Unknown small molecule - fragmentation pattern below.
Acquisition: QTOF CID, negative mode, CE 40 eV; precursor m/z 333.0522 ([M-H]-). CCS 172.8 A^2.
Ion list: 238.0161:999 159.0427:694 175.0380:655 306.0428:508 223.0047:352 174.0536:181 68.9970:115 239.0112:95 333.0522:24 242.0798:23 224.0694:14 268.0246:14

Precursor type [M-H]-; M(neutral) = 333.0522 + 1.0073 = 334.0595 Da.
Elemental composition C13H13F3N2O3S (-1.3 ppm, RDBE 7), picked from 107 formulas within 10 ppm.
What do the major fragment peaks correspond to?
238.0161 C8H7F3NO2S-, loss of C5H5NO
223.0047 C8H6F3O2S-, loss of C5H6N2O
159.0427 C8H6F3-, loss of C5H6N2O3S
Pieces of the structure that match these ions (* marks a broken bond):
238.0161 *NS(=O)(=O)c1ccc(CC(F)(F)F)cc1
223.0047 *S(=O)(=O)c1ccc(CC(F)(F)F)cc1
159.0427 *c1ccc(CC(F)(F)F)cc1
Compound: Cc1noc(NS(=O)(=O)c2ccc(CC(F)(F)F)cc2)c1C; Formula: C13H13F3N2O3S
